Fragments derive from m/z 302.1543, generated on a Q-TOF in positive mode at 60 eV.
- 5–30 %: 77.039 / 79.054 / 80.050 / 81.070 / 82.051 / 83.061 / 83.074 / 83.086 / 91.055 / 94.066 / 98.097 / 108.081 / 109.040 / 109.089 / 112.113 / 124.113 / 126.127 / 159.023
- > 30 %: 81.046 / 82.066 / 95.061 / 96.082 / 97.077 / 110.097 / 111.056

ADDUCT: [M+H]+
FORMULA: C13H23N3O3S
SMILES: Cc1cnn(C)c1S(=O)(=O)N1CCCC(CCO)CC1
NAME: 2-{1-[(1,4-dimethyl-1H-pyrazol-5-yl)sulfonyl]azepan-4-yl}ethan-1-ol
